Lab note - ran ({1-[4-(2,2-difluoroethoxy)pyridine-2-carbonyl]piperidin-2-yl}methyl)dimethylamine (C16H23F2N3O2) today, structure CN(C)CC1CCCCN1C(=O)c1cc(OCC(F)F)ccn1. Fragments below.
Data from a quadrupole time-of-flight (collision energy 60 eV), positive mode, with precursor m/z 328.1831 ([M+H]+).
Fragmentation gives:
mz,intensity
176.0522,23
158.0420,999
145.0403,35
138.0356,49
117.0457,110
96.0251,133
94.0293,22
93.0215,47
90.0343,22
83.0294,29
76.0185,47
Ion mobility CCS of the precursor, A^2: 178.3
